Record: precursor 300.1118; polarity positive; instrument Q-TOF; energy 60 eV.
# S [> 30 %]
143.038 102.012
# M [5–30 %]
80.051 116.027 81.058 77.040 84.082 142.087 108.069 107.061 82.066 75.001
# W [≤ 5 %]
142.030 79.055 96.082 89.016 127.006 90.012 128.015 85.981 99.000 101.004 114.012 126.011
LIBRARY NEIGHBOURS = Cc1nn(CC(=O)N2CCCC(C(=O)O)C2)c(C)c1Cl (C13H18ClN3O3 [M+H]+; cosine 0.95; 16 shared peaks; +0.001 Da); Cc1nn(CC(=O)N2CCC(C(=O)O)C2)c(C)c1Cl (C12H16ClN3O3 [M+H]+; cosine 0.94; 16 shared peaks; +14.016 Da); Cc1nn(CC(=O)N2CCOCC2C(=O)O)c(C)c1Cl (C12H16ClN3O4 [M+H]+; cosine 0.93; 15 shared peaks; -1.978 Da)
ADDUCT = [M+H]+
CANDIDATE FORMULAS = C9H19F2N5S2 (-1.6 ppm), C13H18ClN3O3 (+2.9 ppm), C9H11F2N9O (-3.1 ppm); 33 CHNOPSFCl formulas within 10 ppm
FORMULA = C13H18ClN3O3
FRAGMENTS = 143.038 C6H8ClN2+, 84.082 C5H10N+, 81.058 C5H7N+, 80.051 C5H6N+, 77.040 C6H5+
SMILES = Cc1nn(CC(=O)N2CCC(C)(C(=O)O)C2)c(C)c1Cl
